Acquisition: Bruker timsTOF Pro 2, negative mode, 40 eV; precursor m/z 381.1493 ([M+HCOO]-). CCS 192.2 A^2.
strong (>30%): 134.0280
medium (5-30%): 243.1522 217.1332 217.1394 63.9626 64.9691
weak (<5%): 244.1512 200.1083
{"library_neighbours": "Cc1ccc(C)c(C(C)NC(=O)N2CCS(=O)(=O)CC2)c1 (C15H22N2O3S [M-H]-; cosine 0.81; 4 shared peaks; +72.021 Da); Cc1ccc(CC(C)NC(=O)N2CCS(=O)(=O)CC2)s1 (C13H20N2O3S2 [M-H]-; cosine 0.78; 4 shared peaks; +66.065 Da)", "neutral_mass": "336.1508", "candidate_formulas": "C15H18F2N6O (+0.2 ppm), C17H24N2O3S (+1.0 ppm), C11H25N6O2PS (+4.1 ppm), C16H29ClO3S (-4.5 ppm), C14H26Cl2N4O (+8.1 ppm); 50 CHNOPSFCl formulas within 10 ppm", "formula": "C17H24N2O3S", "fragments": "217.1332 C13H17N2O-; 200.1083 C13H14NO-; 134.0280 C4H8NO2S-; 64.9691 HO2S-; 63.9626 O2S-", "smiles": "CC(NC(=O)N1CCS(=O)(=O)CC1)c1ccc2c(c1)CCCC2"}
